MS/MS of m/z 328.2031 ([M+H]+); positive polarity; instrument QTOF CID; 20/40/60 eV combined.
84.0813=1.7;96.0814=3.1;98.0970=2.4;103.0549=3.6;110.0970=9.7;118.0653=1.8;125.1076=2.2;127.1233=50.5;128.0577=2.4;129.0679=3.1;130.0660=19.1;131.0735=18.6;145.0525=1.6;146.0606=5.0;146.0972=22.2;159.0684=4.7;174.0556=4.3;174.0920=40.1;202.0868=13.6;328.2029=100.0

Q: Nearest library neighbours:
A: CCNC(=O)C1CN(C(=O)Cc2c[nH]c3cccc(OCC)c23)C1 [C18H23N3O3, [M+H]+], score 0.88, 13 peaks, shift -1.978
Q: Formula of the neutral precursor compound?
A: C19H25N3O2
Q: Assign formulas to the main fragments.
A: 202.0868 C12H12NO2+; 174.0920 C11H12NO+; 146.0972 C10H12N+; 146.0606 C9H8NO+; 131.0735 C9H9N+; 130.0660 C9H8N+; 127.1233 C7H15N2+; 110.0970 C7H12N+
Q: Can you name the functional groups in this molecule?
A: amide, tertiary amine, benzene ring, indole, pyrrolidine
Q: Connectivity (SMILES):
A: CCOc1cccc2[nH]cc(CC(=O)N3CC4CCN(C)C4C3)c12
Q: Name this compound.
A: rac-1-[(3aR,6aR)-1-methyl-octahydropyrrolo[3,4-b]pyrrol-5-yl]-2-(4-ethoxy-1H-indol-3-yl)ethan-1-one
